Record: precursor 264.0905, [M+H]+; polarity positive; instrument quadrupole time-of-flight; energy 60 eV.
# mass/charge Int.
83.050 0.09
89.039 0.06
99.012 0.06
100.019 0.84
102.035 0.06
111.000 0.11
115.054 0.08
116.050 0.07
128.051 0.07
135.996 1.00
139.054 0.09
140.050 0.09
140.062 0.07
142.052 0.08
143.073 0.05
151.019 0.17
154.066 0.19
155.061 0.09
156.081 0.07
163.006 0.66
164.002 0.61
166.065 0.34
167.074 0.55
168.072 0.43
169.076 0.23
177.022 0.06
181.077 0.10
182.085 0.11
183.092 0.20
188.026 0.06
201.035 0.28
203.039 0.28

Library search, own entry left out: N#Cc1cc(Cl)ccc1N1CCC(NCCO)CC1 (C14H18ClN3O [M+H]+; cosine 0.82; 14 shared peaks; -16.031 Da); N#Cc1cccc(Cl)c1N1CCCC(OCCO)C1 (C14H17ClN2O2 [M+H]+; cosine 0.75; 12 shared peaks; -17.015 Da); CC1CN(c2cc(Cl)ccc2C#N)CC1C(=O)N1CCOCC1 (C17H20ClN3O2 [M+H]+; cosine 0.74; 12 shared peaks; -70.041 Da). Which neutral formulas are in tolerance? C10H17NO5S (+1.8 ppm), C13H14ClN3O (+2.6 ppm), C6H16F2N3O4P (-5.4 ppm), C6H11ClFN9 (+8.5 ppm), C14H9N5O (+9.6 ppm); 22 CHNOPSFCl formulas within 10 ppm. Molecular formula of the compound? C13H14ClN3O. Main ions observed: 163.006 C8H4ClN2+; 135.996 C7H3ClN+; 100.019 C7H2N+. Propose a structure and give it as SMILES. CC1CN(c2cc(Cl)ccc2C#N)CC1C(N)=O.
